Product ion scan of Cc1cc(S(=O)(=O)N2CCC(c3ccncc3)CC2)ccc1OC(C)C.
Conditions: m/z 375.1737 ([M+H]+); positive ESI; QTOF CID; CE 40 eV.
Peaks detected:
120.0816:100[C8H10N+] 162.1162:16[C10H14N2+] 375.1748:9[C20H27N2O3S+] 171.0120:6[C7H7O3S+] 333.1280:4[C17H21N2O3S+] 161.1082:4[C10H13N2+] 107.0740:3[C7H9N+] 106.0660:3[C7H8N+]
CCS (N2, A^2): 198.7
